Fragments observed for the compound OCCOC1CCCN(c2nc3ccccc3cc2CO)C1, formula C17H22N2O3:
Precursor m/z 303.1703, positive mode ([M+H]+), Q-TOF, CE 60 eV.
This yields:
115.0550 95
116.0521 36
128.0508 25 C9H6N+
130.0660 16 C9H8N+
140.0501 35 C10H6N+
142.0657 100 C10H8N+
158.0850 17 C10H10N2+
169.0768 19 C11H9N2+
181.0783 37 C12H9N2+
182.0851 20 C12H10N2+
183.0918 17 C12H11N2+
195.0928 31 C13H11N2+
Collision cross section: 167.9
